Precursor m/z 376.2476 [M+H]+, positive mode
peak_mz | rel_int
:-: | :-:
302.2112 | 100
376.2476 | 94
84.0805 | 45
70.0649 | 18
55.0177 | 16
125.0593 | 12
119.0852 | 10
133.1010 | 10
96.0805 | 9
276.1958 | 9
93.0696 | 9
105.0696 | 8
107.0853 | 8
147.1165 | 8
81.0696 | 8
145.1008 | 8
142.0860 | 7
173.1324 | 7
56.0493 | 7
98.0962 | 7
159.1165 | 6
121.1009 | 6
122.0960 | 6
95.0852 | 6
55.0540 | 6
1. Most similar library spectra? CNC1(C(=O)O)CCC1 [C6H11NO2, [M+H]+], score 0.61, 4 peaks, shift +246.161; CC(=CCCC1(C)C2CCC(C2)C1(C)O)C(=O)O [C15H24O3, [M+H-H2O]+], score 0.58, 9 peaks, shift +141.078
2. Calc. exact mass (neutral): 375.2410
3. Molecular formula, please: C22H33NO4
4. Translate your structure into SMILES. CCC1C2CCCCN3C(C4CC(C)C(=O)O4)CC(C4C(C)C(=O)OC14)C23
5. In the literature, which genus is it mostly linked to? Stemona
6. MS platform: Orbitrap ID-X
7. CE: NCE 60%
